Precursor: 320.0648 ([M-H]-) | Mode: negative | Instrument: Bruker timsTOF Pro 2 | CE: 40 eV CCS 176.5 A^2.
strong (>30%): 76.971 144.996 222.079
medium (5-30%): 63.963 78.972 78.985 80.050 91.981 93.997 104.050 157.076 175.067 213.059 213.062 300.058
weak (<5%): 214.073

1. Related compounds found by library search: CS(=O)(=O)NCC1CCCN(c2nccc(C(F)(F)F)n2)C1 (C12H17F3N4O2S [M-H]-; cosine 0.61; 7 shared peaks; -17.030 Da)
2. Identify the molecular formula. C12H17ClFN3O2S
3. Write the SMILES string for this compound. CS(=O)(=O)NCC1CCCN(c2ncc(Cl)cc2F)C1
